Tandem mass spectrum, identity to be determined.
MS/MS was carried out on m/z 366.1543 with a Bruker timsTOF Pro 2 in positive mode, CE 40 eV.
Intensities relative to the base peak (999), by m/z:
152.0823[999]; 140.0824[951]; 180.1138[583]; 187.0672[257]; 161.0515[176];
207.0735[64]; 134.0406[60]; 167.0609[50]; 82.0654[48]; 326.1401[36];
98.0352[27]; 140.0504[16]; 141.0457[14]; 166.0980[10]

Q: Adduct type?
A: [M+H]+
Q: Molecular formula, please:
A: C17H18F3N5O
Q: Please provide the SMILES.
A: N#Cc1ccc(C(F)(F)F)c(NCCCn2nc3n(c2=O)CCCC3)c1
